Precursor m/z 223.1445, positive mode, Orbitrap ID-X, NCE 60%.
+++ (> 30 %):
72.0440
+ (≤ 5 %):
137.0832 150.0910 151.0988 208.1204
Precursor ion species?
[M]+
Anyone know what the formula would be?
C12H19N2O2+
Identify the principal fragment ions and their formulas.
151.0988 C9H13NO+; 150.0910 C9H12NO+; 72.0440 C3H6NO+
Assigned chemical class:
Benzene and substituted derivatives / Phenoxy compounds
Tentative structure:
CN(C)C(=O)Oc1cccc([N+](C)(C)C)c1
Exam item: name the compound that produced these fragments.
Neostigmine
